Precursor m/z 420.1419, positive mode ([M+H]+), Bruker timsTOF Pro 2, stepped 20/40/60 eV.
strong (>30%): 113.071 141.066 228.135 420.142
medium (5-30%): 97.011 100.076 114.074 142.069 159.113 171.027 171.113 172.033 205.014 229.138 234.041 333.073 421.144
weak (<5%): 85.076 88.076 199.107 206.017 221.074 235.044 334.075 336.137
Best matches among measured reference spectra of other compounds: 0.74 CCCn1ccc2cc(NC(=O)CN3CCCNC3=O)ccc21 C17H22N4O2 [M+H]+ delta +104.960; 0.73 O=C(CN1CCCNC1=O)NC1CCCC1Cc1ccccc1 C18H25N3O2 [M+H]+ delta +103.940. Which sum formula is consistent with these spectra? C20H25N3O3S2. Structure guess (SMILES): CN(CC(=O)N1CCOCC1)C(=O)CN1CCc2sccc2C1c1cccs1.
